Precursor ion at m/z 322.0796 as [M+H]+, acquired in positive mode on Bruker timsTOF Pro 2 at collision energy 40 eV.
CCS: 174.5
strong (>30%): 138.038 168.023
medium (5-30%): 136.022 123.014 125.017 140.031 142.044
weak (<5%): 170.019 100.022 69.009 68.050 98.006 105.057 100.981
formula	C13H15N5OS2
smiles	O=C(Nc1nnc(C2CC2)s1)NC(c1nccs1)C1CC1
